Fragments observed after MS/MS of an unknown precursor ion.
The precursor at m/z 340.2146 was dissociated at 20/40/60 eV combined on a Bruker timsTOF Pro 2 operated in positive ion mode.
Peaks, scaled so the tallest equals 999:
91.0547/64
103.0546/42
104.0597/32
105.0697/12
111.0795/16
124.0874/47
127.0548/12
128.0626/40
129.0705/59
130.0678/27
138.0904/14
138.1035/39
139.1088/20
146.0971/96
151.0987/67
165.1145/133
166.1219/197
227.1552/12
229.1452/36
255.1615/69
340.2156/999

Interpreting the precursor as [M+H]+ gives M = 340.2146 - 1.0073, i.e. 339.2073 Da.
The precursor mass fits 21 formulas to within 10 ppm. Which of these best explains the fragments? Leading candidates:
C16H26FN5O2 +0.8 ppm, 79%
C19H25N5O +4.2 ppm, 91%
C16H29N5OS -5.8 ppm, 79%
Fragment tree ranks C19H25N5O first (+4.2 ppm, RDBE 10).
My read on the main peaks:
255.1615 C15H19N4+, loss of C4H7NO
165.1145 C8H13N4+, loss of C11H13NO
151.0987 C7H11N4+, loss of C12H15NO
146.0971 C10H12N+, loss of C9H14N4O
129.0705 C10H9+, loss of C9H17N5O
124.0874 C6H10N3+, loss of C13H16N2O
91.0547 C7H7+, loss of C12H19N5O; benzyl/tropylium
Annotated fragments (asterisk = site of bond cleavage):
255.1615 *C(c1ccccc1)N1CCn2c(nnc2C(C)C)C1
165.1145 *N1CCn2c(nnc2C(C)C)C1
91.0547 *C(*)c1ccccc1
Note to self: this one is CC(C)c1nnc2n1CCN(C(C(=O)NC1CC1)c1ccccc1)C2, C19H25N5O.
